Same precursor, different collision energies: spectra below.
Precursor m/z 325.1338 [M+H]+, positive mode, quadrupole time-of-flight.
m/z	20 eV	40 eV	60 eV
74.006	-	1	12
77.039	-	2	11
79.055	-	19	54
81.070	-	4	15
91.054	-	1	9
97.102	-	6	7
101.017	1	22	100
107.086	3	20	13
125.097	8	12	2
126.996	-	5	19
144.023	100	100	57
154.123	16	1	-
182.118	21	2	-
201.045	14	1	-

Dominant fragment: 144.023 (C4H6N3OS+) at low energy, 101.017 (C3H5N2S+) at high energy.
Molecular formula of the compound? C14H20N4O3S
Predicted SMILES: NC(=O)c1cnc(NC(=O)CNC(=O)CCC2CCCC2)s1
